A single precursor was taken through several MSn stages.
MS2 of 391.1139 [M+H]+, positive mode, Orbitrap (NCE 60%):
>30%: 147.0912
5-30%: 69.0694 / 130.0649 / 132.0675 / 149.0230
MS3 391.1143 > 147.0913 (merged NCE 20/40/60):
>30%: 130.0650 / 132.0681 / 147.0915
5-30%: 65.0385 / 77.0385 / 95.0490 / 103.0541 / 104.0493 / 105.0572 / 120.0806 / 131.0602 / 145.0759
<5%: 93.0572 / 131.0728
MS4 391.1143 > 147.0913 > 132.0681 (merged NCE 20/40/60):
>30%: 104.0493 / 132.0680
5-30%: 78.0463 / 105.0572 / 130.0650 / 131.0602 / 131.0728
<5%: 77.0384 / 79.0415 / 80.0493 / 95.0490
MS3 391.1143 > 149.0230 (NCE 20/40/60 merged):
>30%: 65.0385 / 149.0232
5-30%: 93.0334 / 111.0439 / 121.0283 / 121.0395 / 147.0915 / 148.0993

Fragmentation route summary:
C19H23N2O3S2+ -(C10H12O3S2)-> C9H11N2+ -(CH3)-> C8H8N2+
1. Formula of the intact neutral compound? C19H22N2O3S2
2. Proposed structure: O=C(Nc1ccc2c(c1)CCCN2S(=O)(=O)c1cccs1)C1CCCC1
